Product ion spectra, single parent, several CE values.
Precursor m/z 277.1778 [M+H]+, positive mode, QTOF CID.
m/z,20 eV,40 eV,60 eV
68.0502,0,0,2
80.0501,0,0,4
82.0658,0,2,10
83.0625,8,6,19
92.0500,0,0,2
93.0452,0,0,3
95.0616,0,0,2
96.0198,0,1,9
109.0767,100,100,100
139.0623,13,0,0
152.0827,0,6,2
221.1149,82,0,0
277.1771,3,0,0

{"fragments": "221.1149 C9H13N6O+; 139.0623 C5H7N4O+; 109.0767 C6H9N2+", "formula": "C13H20N6O", "smiles": "Cc1nn(C(C)(C)C)cc1C(C)NC(=O)c1c[nH]nn1"}
